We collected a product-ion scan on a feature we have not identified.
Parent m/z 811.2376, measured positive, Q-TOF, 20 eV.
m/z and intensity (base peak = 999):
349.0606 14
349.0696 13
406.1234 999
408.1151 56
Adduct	[2M+H]+
Formula	C22H19N3O3S
Smiles	O=C(Nc1cccc(C(=O)NC2CC2)c1)c1ccc(NC(=O)c2cccs2)cc1
